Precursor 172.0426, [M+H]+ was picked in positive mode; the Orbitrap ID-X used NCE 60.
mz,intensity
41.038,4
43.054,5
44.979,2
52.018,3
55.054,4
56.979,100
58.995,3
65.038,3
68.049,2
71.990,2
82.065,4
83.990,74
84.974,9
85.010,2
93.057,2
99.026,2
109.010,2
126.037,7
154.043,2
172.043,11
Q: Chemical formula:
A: C7H9NO2S
Q: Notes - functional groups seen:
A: carboxylic acid; thiazole
Q: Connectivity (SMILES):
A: c1(C(C)C)nc(C(=O)O)cs1
